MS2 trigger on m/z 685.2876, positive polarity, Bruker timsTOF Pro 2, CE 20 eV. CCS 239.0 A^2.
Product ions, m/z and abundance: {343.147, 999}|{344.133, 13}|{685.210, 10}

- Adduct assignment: [2M+H]+
- Formula: C16H20F2N2O4
